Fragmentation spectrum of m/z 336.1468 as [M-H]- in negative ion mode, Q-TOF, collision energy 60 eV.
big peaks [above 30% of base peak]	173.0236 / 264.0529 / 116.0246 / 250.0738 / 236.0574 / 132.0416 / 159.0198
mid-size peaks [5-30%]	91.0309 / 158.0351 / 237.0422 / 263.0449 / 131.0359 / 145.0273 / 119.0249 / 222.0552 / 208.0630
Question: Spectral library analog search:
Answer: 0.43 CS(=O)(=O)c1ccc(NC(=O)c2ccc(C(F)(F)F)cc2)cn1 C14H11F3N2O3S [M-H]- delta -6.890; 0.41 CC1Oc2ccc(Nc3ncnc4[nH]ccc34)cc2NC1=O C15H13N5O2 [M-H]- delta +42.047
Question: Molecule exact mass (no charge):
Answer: 337.1539
Question: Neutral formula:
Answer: C18H19N5O2
Question: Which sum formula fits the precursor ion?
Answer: C18H18N5O2-
Question: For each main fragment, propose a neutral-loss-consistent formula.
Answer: 264.0529 C13H6N5O2-; 263.0449 C13H5N5O2-; 250.0738 C13H8N5O-; 236.0574 C12H6N5O-; 208.0630 C11H6N5-; 145.0273 C9H5O2-; 131.0359 C6H3N4-; 116.0246 C6H2N3-
Question: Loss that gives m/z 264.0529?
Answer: C5H12
Question: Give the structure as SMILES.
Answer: CN1C(=O)C(C)(C)COc2ccc(Nc3ncnc4[nH]ccc34)cc21
